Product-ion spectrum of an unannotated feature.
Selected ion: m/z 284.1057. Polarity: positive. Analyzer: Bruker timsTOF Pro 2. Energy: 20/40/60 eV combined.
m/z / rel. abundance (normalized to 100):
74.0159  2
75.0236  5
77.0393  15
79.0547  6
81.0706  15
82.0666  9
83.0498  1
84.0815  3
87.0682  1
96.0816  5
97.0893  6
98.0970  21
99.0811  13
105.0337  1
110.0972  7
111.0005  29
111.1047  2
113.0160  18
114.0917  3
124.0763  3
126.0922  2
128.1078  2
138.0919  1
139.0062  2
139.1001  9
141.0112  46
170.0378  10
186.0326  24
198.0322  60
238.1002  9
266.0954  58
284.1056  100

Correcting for [M+H]+, the parent compound comes out at 284.1057 - 1.0073 = 283.0984 Da.
30 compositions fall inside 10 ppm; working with C14H18ClNO3 (+3.2 ppm; RDBE 6).
Can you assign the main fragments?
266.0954 C14H17ClNO2+, loss of water (H2O)
198.0322 C9H9ClNO2+, loss of C5H10O
186.0326 C8H9ClNO2+, loss of C6H10O
141.0112 C7H6ClO+, loss of C7H13NO2
113.0160 C6H6Cl+, loss of C8H13NO3
111.0005 C6H4Cl+, loss of C8H15NO3
98.0970 C6H12N+, loss of C8H7ClO3
81.0706 C6H9+, loss of C8H10ClNO3
77.0393 C6H5+, loss of C8H14ClNO3; phenyl
These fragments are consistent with 2-(2-chlorophenoxy)-1-[2-(hydroxymethyl)-2-methylpyrrolidin-1-yl]ethan-1-one, C14H18ClNO3 (CC1(CO)CCCN1C(=O)COc1ccccc1Cl).
